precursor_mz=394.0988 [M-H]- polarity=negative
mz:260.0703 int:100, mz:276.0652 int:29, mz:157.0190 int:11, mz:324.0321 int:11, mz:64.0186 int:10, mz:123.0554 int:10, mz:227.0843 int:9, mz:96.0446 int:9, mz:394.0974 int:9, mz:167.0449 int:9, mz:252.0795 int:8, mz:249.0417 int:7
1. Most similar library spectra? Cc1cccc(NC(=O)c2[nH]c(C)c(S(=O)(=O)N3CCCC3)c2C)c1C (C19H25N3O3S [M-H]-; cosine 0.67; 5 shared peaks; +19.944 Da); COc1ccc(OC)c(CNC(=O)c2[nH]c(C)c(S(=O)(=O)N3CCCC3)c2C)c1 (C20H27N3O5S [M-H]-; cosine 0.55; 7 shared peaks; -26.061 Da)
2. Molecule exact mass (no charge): 395.1070
3. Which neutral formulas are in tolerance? C19H14F5N3O (+0.9 ppm), C10H19FN9O3PS (+1.9 ppm), C18H22ClN3O3S (-2.4 ppm); 86 CHNOPSFCl formulas within 5 ppm
4. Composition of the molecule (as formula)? C18H22ClN3O3S
5. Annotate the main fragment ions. 157.0190 C6H7NO2S-
6. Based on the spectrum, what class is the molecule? Organic acids and derivatives > Carboxylic acids and derivatives > Carboxylic acid derivatives
7. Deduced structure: Cc1[nH]c(C(=O)NCc2ccccc2Cl)c(C)c1S(=O)(=O)N1CCCC1
8. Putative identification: N-[(2-CHLOROPHENYL)METHYL]-3,5-DIMETHYL-4-(PYRROLIDINE-1-SULFONYL)-1H-PYRROLE-2-CARBOXAMIDE
9. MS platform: Orbitrap ID-X
10. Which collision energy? NCE 45%
